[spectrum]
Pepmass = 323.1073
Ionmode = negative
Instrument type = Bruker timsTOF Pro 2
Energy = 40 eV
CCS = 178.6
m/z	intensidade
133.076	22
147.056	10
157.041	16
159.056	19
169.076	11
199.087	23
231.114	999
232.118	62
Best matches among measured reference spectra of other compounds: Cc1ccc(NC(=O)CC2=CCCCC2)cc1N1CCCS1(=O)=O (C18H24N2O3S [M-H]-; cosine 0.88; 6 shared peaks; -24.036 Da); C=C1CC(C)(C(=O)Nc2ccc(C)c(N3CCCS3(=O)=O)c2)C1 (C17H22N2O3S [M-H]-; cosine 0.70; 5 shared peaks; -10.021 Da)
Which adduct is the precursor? [M-H]-
Candidate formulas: C15H20N2O4S (+0.6 ppm), C8H15ClF2N10 (+2.5 ppm), C12H19ClF2N4O2 (-5.8 ppm), C13H17FN6OS (-7.0 ppm), C13H23ClFN2O2P (-7.4 ppm); 61 CHNOPSFCl formulas within 10 ppm
Deduce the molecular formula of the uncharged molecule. C15H20N2O4S
What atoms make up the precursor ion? C15H19N2O4S-
Q: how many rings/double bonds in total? 7
Propose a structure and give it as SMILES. COC1(C(=O)Nc2ccc(C)c(N3CCCS3(=O)=O)c2)CC1
